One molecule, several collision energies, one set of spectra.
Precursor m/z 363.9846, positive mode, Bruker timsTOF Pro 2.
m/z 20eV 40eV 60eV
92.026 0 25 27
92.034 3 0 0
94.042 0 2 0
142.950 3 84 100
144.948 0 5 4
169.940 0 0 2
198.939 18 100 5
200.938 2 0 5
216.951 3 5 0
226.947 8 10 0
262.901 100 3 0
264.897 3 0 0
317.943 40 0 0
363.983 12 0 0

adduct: [M+H]+
formula: C12H14BrNO5S
smiles: CCOC1CN(S(=O)(=O)c2ccc(C(=O)O)c(Br)c2)C1
